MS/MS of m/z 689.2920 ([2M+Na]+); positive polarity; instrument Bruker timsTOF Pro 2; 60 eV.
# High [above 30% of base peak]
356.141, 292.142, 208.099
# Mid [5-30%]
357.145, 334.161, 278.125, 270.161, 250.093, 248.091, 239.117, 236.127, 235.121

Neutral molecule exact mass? 333.1511. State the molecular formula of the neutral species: C17H23N3O2S. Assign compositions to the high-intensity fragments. 292.142 C16H19N3NaO+. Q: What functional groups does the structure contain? amide; benzene ring; pyridine. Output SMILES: CC(CS(C)=O)N(C)C(=O)c1cc(N(C)C)c2ccccc2n1.
